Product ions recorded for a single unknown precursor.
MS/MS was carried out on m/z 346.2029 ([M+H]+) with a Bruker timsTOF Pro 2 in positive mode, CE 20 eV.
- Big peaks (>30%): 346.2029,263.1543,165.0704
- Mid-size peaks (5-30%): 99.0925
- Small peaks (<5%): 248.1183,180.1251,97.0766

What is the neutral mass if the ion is [M+H]+? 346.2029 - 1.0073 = 345.1956 Da.
Considering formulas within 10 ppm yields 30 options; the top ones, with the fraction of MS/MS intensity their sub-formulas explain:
C21H23N5 +0.8 ppm, 92%
C16H29FN3O2P -7.3 ppm, 91%
C14H28N5O3P +7.7 ppm, 91%
Tied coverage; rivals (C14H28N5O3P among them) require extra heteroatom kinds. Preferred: C21H23N5, +0.8 ppm, RDBE 13.
Proposed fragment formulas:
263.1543 C18H19N2+, loss of C3H5N3
165.0704 C13H9+, loss of C8H15N5
99.0925 C5H11N2+, loss of C16H13N3
97.0766 C5H9N2+, loss of C16H15N3
Best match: Cn1cnnc1CN1CCN(C2c3ccccc3-c3ccccc32)CC1 [C21H23N5]
